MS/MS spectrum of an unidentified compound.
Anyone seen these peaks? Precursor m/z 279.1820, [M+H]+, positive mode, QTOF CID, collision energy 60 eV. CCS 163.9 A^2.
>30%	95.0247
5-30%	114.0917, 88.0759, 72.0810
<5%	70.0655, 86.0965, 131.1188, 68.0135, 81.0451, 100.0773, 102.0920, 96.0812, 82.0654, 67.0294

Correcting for [M+H]+, the parent compound comes out at 279.1820 - 1.0073 = 278.1747 Da.
We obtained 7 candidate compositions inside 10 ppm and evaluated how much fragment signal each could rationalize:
C14H22N4O2 +1.6 ppm, 100%
C11H23FN4O3 -2.5 ppm, 96%
C9H23ClN8 +4.7 ppm, 92%
The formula C14H22N4O2 best accounts for the observed fragments, at +1.6 ppm and RDBE 6.
Which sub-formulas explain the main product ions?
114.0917 C6H12NO+, loss of C8H11N3O
95.0247 C4H3N2O+, loss of C10H20N2O
88.0759 C4H10NO+, loss of C10H13N3O
72.0810 C4H10N+, loss of C10H13N3O2
70.0655 C4H8N+, loss of C10H15N3O2
Solution: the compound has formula C14H22N4O2 and SMILES CN1CCOC(CN(CC2CC2)C(=O)c2cn[nH]c2)C1.
